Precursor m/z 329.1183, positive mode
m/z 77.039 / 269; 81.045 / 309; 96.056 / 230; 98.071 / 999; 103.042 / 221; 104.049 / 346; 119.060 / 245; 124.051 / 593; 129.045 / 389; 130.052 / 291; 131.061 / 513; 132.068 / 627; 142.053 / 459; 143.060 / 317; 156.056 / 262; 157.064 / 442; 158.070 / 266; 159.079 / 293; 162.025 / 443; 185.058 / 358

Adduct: [M+H]+
Formula: C15H16N6OS
Smiles: CSc1cnn(-c2ccccc2)c1NC(=O)Nc1ccn(C)n1
Instrument: Bruker timsTOF Pro 2
Collision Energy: 60 eV
Ccs: 174.1
